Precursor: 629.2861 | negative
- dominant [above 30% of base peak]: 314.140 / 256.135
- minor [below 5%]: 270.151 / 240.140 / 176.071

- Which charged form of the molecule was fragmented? [2M-H]-
- Which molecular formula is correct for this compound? C18H21NO4
- Any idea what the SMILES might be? Cc1cc(OCC(=O)O)ccc1NC(=O)C1CC2C=CC1CC2
- MS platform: Bruker timsTOF Pro 2
- Which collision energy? 20/40/60 eV combined
- CCS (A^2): 248.5
